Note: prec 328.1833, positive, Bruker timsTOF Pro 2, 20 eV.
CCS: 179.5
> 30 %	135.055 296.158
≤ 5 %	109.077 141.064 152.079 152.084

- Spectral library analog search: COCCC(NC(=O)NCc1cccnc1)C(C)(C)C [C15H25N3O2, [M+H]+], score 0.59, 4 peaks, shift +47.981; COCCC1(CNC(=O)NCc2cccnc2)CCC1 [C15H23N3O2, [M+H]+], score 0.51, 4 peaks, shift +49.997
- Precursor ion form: [M+H]+
- If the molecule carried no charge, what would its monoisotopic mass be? 327.1758
- Candidate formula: C16H23F2N3O2
- Structure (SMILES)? COC1(CNC(=O)c2cnn(C3CC3)c2)CCC(C(F)F)CC1
- Best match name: 1-cyclopropyl-N-{[4-(difluoromethyl)-1-methoxycyclohexyl]methyl}-1H-pyrazole-4-carboxamide
